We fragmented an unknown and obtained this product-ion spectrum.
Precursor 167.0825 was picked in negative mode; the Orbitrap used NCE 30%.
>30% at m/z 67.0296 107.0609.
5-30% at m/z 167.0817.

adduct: [M-H]-
fragments: 107.0609 C6H7N2-; 67.0296 C3H3N2-
formula: C8H12N2O2
rdbe: 4
groups: carboxylic acid, imidazole
smiles: c1cncn1C(C(=O)O)C(C)C
